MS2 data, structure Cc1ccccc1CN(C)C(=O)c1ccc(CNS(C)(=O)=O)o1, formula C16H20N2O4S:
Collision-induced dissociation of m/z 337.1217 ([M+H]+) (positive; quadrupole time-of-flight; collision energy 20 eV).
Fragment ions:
strong (>30%): 105.0706 337.1223
medium (5-30%): 202.0177 245.0600 230.1177 138.0560 185.0964
weak (<5%): 215.0488 81.0339 242.1169
Ion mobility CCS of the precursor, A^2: 175.2
